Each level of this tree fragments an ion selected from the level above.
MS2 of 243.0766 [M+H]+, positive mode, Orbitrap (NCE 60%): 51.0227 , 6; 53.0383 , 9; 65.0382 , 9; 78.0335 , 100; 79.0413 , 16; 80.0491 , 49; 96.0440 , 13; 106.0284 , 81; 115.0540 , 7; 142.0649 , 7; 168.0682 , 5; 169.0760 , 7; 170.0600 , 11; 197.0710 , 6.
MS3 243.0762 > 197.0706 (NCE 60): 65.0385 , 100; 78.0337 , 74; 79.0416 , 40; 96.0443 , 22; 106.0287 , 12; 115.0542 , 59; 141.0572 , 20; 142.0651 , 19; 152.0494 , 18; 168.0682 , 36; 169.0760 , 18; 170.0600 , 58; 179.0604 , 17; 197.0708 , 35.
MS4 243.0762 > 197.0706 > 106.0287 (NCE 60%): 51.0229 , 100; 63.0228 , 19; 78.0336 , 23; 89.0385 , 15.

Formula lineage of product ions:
C13H11N2O3+ -(CH2O2)-> C12H9N2O+ -(C6H5N)-> C6H4NO+
1. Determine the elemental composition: C13H10N2O3
2. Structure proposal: O=C(O)c1cccc(NC(=O)c2cccnc2)c1
3. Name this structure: 3-[(pyridin-3-ylcarbonyl)amino]benzoic acid
